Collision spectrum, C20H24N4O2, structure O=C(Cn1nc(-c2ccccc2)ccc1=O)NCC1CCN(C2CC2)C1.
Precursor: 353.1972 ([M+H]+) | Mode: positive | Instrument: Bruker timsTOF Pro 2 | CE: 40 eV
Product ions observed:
Dominant (above 30% of base peak): 185.0716 [C11H9N2O+] | Intermediate (5-30%): 157.0769 [C10H9N2+] 213.0663 [C12H9N2O2+] 215.0820 [C12H11N2O2+] | Minor (below 5%): 124.1130 [C8H14N+] 130.0663
